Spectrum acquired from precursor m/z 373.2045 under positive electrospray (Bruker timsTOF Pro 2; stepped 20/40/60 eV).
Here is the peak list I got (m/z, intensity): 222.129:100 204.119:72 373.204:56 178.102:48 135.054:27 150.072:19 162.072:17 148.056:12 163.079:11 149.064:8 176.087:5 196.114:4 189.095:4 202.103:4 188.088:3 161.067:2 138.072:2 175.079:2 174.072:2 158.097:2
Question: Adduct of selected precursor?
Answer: [M+H]+
Question: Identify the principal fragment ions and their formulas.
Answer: 222.129 C13H17FNO+; 204.119 C13H15FN+; 178.102 C11H13FN+
Question: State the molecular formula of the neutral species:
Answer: C20H25FN4O2
Question: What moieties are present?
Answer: amide, alcohol, aniline nitrogen, benzene ring, piperidine, pyrazole, aryl fluoride
Question: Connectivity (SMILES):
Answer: CC(NC(=O)c1n[nH]c2c1CCC2)c1cc(F)ccc1N1CCC(O)CC1
